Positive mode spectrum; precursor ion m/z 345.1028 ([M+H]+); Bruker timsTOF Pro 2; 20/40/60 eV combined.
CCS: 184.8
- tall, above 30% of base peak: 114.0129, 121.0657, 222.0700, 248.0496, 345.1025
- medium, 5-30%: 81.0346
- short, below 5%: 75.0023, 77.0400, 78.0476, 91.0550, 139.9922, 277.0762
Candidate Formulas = C14H21N2O4PS (-1.3 ppm), C16H16N4O3S (+3.5 ppm), C11H14F2N8OS (-7.0 ppm), C11H20ClF2N4O2P (-7.3 ppm), C16H13FN4O4 (+10.0 ppm); 94 CHNOPSFCl formulas within 10 ppm
Formula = C16H16N4O3S
Precursor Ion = C16H17N4O3S+
Fragments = 222.0700 C10H12N3OS+, 121.0657 C8H9O+, 114.0129 C3H4N3S+
Diagnostic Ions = 121.0657 = methoxybenzyl, 91.0550 = benzyl/tropylium, 77.0400 = phenyl
Smiles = COc1ccc(Cc2nnc(NC(=O)NCc3ccco3)s2)cc1
